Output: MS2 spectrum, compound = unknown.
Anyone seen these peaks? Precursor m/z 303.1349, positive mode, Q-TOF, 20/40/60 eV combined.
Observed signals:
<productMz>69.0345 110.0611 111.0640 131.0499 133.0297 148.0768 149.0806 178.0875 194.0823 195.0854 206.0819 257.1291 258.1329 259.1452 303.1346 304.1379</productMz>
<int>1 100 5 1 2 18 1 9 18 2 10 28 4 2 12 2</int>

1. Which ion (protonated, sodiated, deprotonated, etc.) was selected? [M+H]+
2. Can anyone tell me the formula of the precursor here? C16H19N2O4+
3. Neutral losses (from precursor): CH2O2 (formic acid (or H2O + CO)) to 257.1291
4. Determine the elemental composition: C16H18N2O4
5. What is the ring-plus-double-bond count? 9
6. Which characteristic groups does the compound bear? carboxylic acid, tertiary amine, benzene ring
7. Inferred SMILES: Cc1nc(CN2CCOc3ccccc3C2C(=O)O)oc1C
